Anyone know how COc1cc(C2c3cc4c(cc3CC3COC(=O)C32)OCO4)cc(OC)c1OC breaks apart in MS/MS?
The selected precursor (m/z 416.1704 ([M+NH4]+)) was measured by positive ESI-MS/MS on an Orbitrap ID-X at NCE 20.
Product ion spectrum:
30-100%: 231.0653 [C13H11O4+]. 5-30%: 187.0752 [C12H11O2+].
